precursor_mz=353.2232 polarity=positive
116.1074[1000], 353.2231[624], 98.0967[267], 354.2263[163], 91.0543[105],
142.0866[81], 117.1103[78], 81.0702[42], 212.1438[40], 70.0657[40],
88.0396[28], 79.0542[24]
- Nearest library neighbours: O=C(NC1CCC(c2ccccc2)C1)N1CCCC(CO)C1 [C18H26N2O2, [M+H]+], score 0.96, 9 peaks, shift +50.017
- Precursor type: [M+H]+
- Determine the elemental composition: C22H28N2O2
- What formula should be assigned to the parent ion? C22H29N2O2+
- Peak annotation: 116.1074 C6H14NO+; 98.0967 C6H12N+; 91.0543 C7H7+
- Top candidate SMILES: O=C(NCCC(c1ccccc1)c1ccccc1)N1CCCC(CO)C1
- So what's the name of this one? N-(3,3-diphenylpropyl)-3-(hydroxymethyl)piperidine-1-carboxamide
- Which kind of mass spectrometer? Bruker timsTOF Pro 2
- Energy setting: stepped 20/40/60 eV
- Collision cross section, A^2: 188.7
